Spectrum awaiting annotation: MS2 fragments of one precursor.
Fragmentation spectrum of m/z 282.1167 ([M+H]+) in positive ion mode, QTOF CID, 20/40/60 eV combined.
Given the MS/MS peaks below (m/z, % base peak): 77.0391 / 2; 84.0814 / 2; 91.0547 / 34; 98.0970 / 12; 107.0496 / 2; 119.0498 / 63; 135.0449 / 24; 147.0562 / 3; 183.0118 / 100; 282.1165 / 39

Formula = C14H19NO3S
Smiles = CC1CCCN(S(=O)(=O)c2ccc3c(c2)CCO3)C1
Name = 1-(2,3-dihydro-1-benzofuran-5-sulfonyl)-3-methylpiperidine
